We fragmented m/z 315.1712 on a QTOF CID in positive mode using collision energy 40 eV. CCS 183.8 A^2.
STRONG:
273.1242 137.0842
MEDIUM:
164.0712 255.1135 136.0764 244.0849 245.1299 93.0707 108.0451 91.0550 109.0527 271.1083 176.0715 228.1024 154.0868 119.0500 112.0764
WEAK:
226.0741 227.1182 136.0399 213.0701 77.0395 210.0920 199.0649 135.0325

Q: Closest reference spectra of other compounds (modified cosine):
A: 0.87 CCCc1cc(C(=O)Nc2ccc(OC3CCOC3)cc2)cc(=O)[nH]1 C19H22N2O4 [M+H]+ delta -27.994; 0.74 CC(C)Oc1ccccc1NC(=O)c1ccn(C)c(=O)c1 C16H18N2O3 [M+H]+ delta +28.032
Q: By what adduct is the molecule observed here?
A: [M+H]+
Q: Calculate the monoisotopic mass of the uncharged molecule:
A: 314.1630
Q: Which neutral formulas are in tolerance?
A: C18H22N2O3 (+2.8 ppm), C8H23FN8O2S (-3.0 ppm), C15H26ClF3O (+4.8 ppm), C13H22F4N2O2 (+6.9 ppm); 35 CHNOPSFCl formulas within 10 ppm
Q: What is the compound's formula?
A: C18H22N2O3
Q: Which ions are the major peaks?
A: 273.1242 C15H17N2O3+, 164.0712 C9H10NO2+, 137.0842 C8H11NO+
Q: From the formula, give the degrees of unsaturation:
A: 9
Q: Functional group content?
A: amide; benzene ring; pyridine
Q: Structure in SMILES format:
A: c1(C(=O)Nc2ccc(OC(C)C)cc2)cc(CCC)[nH]c(=O)c1
Q: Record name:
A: 2-oxo-N-[4-(propan-2-yloxy)phenyl]-6-propyl-1,2-dihydropyridine-4-carboxamide
